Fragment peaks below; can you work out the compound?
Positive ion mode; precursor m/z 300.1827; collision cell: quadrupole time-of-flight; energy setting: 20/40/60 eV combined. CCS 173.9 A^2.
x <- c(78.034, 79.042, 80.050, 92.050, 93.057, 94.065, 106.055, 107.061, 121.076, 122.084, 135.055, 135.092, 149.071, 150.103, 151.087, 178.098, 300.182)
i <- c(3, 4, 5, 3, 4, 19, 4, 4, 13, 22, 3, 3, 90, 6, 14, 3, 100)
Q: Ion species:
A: [M+H]+
Q: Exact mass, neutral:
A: 299.1746
Q: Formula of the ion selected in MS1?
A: C16H22N5O+
Q: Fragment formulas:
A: 151.087 C8H11N2O+; 150.103 C8H12N3+; 149.071 C8H9N2O+; 122.084 C7H10N2+; 121.076 C7H9N2+; 94.065 C6H8N+; 93.057 C6H7N+; 80.050 C5H6N+
Q: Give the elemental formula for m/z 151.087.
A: C8H11N2O+
Q: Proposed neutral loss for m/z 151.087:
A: C8H11N3
Q: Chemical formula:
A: C16H21N5O
Q: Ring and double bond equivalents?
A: 9
Q: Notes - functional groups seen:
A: amide, aniline nitrogen, pyridine, pyrrolidine, pyrazole
Q: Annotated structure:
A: CN(C)c1ccc(C(=O)N2CCCC2c2cnn(C)c2)cn1
